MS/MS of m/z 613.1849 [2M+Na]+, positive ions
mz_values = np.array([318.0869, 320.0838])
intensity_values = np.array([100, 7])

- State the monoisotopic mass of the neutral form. 295.0975
- Formula: C15H18ClNO3
- MS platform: Bruker timsTOF Pro 2
- CE: 20 eV
- Collision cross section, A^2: 237.8
